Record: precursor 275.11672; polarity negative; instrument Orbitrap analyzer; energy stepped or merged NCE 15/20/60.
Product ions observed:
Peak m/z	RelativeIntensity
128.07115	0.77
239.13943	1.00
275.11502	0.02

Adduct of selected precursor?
[M+Cl]-
Candidate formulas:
C12H20N2O3 (-0.3 ppm), C10H22F2N2S (+0.6 ppm), C6H21N6O2P (+4.0 ppm); 4 CHNOPSFCl formulas within 5 ppm
Proposed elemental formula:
C12H20N2O3
Anyone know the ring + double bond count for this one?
4
Functional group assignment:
carboxylic acid, urea, piperidine
2D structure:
O=C(O)C1CCCN(C(=O)NC2CCCC2)C1
